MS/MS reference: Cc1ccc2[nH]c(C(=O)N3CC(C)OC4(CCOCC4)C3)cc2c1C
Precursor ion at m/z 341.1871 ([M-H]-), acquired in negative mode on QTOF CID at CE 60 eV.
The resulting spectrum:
30-100%: 144.0817 [C10H10N-]
5-30%: 143.0745 [C10H9N-] 142.0663 [C10H8N-]
0-5%: 129.0582 [C9H7N-]
